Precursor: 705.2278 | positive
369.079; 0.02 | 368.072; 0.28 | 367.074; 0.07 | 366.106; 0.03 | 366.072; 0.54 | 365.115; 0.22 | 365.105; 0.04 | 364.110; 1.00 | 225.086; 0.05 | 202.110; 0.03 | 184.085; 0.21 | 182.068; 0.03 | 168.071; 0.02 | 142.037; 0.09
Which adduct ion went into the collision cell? [2M+Na]+. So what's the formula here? C18H19N3O2S. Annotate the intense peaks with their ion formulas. 184.085 C9H11N3Na+. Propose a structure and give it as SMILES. COc1cccc(SCC(=O)NCc2cn3c(C)cccc3n2)c1. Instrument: Bruker timsTOF Pro 2. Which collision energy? 60 eV. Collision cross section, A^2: 252.6.
